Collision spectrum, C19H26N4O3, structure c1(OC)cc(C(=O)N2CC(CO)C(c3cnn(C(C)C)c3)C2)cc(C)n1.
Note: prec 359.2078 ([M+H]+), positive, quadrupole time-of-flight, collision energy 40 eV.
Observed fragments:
121.077=0.052 122.061=0.107 124.076=0.091 133.077=0.102 136.040=0.083 150.056=0.548 152.072=0.048 166.099=0.027 179.082=0.076 285.134=0.037 317.162=1.000 359.209=0.481
Collision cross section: 191.6
